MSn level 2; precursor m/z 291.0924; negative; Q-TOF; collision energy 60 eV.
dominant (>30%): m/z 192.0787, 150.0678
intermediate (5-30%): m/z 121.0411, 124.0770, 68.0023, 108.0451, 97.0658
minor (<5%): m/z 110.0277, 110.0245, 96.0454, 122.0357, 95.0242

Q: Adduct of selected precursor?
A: [M-H]-
Q: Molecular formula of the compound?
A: C13H16N4O2S
Q: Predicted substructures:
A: amide; piperidine; pyrrolidine
Q: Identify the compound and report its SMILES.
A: CC(=O)N1CC2CC2(C(=O)Nc2nc(C3CC3)ns2)C1
